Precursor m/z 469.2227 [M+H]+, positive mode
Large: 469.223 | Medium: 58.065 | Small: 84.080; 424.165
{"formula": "C28H28N4O3", "fragments": "424.165 C26H22N3O3+; 58.065 C3H8N+", "diagnostic_ions": "58.065 = dimethyliminium", "smiles": "CN(C)CC1CCn2cc(c3ccccc32)C2=C(C(=O)NC2=O)c2cn(c3ccccc23)CCO1", "name": "Ruboxistaurin", "instrument": "Orbitrap ID-X", "collision_energy": "20% (normalized)"}
